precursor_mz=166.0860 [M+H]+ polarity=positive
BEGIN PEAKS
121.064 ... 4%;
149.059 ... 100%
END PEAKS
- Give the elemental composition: C9H11NO2
- Ion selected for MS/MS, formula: C9H12NO2+
- Determine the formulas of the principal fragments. 149.059 C9H9O2+; 121.064 C8H9O+
- Unsaturation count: 5
- Which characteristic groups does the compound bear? carboxylic acid; primary amine; benzene ring
- Can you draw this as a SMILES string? Cc1ccc(C(=O)O)cc1CN
- MS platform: Orbitrap ID-X
- Energy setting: NCE 20%
